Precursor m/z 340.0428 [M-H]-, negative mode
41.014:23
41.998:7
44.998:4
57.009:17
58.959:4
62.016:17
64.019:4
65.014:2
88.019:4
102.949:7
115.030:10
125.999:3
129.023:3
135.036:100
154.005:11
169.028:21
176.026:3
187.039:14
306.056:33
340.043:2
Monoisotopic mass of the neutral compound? 341.0513
Elemental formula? C13H13ClFN5OS
Which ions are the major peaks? 169.028 C6H6ClN4-; 57.009 CHN2O-; 41.014 CHN2-
In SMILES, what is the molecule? Cc1c(Cl)c(C(=O)NNC(=S)Nc2ccc(F)cc2)nn1C
Which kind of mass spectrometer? Orbitrap ID-X, MSn scans merged into one pseudo-MS2
CE: merged NCE 20/30/40/60
